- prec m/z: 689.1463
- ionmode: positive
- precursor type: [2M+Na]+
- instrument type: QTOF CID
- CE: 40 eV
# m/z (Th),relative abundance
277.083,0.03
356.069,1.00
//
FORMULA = C15H15N3O4S
